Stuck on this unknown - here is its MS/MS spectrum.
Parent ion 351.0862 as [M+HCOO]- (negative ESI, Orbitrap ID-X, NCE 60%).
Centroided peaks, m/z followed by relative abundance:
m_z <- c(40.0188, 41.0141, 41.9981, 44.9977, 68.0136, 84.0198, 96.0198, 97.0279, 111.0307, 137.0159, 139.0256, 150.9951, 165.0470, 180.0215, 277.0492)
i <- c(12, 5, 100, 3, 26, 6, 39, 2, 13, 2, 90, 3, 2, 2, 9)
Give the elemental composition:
C14H15ClN4O2
Inferred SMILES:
O=C(NCc1n[nH]c(=O)[nH]1)C1(c2cccc(Cl)c2)CCC1
